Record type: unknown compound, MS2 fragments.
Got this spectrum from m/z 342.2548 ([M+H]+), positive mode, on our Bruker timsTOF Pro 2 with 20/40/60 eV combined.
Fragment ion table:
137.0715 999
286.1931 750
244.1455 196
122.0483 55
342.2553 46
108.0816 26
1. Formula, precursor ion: C21H32N3O+
2. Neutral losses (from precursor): C4H8 (butene) to 286.1931
3. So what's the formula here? C21H31N3O
4. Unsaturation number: 8
5. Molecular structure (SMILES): Cc1cccc(C(C)C)c1NC(=O)c1cc(C(C)C)n(C(C)(C)C)n1
